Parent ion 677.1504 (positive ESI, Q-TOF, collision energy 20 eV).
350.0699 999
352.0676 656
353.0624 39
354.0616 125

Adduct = [2M+Na]+
Neutral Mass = 327.0793
Formula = C16H19Cl2NO2
Precursor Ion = C32H38Cl4N2NaO4+
Rdbe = 7
